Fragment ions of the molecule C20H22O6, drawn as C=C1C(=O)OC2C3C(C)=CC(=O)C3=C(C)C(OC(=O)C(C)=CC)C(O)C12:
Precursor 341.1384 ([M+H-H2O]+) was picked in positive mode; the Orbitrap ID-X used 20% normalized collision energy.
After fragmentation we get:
s [over 30%] | 135.0437	137.0595	165.0547	187.0749	189.0910	217.0861	279.1016	291.1027	311.1280	323.1284	341.1383
